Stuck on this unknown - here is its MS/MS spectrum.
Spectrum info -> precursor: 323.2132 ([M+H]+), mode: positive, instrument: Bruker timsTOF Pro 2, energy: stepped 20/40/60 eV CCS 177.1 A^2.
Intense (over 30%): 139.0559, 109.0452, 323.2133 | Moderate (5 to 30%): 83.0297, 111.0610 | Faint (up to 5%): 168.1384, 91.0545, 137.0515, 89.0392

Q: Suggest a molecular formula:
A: C18H27FN2O2
Q: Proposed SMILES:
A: COc1ccc(F)cc1CNC1CCN(C(=O)C(C)(C)C)CC1
